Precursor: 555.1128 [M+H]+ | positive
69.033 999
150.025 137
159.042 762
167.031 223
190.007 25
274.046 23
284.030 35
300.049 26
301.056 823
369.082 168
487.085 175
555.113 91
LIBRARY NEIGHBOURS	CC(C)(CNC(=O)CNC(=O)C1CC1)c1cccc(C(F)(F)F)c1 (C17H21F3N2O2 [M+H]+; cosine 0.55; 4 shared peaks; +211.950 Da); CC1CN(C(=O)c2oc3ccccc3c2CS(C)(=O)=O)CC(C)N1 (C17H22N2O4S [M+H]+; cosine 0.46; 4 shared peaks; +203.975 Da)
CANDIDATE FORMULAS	C15H23ClN10O9S (-0.6 ppm), C22H22ClF3N8S2 (+1.0 ppm), C27H18F4N4O3S (+3.5 ppm); 399 CHNOPSFCl formulas within 5 ppm
FORMULA	C27H18F4N4O3S
PRECURSOR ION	C27H19F4N4O3S+
FRAGMENTS	487.085 C23H15F4N4O2S+; 301.056 C14H10FN4OS+; 167.031 C9H5F2O+; 159.042 C8H6F3+; 69.033 C4H5O+
GROUPS	amide, nitrile, benzene ring, thiazole, trifluoromethyl, aryl fluoride
SMILES	N#Cc1c(Oc2ccc(F)c(NC(=O)Cc3cccc(C(F)(F)F)c3)c2)ccc2nc(NC(=O)C3CC3)sc12
INSTRUMENT	Orbitrap ID-X
COLLISION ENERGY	NCE 20/30/60 merged
